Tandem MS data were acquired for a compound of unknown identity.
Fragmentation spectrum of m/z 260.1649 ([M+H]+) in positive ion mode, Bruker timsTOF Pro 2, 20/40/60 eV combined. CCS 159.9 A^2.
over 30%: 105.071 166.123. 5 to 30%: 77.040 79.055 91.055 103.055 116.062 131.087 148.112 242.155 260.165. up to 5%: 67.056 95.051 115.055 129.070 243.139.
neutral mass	259.1572
precursor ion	C16H22NO2+
fragments	242.155 C16H20NO+; 166.123 C10H16NO+; 148.112 C10H14N+; 131.087 C10H11+; 105.071 C8H9+
diagnostic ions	91.055 = benzyl/tropylium; 77.040 = phenyl
formula	C16H21NO2
rdbe	7
groups	amide; alcohol; benzene ring
name	N-[1-hydroxy-3-(4-methylphenyl)propan-2-yl]cyclopent-3-ene-1-carboxamide
smiles	Cc1ccc(CC(CO)NC(=O)C2CC=CC2)cc1
